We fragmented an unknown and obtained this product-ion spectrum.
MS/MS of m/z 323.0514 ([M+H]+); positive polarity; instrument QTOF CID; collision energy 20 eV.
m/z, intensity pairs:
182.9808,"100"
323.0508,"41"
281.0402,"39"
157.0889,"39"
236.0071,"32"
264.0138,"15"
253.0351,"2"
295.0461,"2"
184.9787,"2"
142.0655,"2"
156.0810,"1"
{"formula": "C13H15BrN4O", "smiles": "CC(=O)NCc1cn(Cc2cccc(C)c2Br)nn1"}
